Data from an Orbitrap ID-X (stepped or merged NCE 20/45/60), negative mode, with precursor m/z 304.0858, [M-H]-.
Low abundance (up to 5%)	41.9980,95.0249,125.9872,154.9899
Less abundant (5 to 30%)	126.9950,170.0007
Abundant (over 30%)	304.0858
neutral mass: 305.0931
formula: C15H16ClN3O2
fragments: 170.0007 C7H5ClNO2-, 154.9899 C7H4ClO2-, 126.9950 C6H4ClO-
diagnostic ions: 41.9980 = cyanate
smiles: Cn1ncc2c1CCCN(C(=O)c1ccc(Cl)cc1O)C2
